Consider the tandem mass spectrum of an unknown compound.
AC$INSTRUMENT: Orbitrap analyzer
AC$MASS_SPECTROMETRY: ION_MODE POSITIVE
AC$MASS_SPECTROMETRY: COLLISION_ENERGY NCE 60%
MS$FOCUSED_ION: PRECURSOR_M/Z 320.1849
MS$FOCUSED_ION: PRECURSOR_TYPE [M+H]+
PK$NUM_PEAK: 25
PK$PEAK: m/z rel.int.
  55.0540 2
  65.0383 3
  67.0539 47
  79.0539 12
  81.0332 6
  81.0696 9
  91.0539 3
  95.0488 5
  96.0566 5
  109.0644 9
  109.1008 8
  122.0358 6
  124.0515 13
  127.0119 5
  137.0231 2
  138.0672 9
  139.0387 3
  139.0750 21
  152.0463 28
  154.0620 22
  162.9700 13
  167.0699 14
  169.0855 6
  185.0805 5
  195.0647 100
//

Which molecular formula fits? C18H25NO4. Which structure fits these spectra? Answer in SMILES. c1(OC)cc(C(=O)NCCC2=CCCCC2)cc(OC)c1OC.
